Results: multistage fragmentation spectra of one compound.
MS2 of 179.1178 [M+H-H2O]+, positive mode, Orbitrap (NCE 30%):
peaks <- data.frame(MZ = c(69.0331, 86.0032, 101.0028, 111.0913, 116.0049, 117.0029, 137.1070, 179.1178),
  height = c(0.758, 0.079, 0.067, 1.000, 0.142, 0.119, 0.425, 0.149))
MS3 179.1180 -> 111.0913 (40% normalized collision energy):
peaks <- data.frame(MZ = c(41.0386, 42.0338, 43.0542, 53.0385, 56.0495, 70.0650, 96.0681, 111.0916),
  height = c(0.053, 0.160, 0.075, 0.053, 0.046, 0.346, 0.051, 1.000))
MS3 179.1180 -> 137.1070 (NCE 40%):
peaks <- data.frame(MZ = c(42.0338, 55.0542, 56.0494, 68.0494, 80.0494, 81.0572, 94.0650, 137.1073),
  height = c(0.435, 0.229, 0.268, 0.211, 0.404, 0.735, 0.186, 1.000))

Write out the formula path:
C10H15N2O+ -(C4H4O)-> C6H11N2+
C10H15N2O+ -(C2H2O)-> C8H13N2+
- Write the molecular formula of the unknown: C10H16N2O2
- Deduced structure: Cc1nn(C(C)CC(=O)O)c(C)c1C
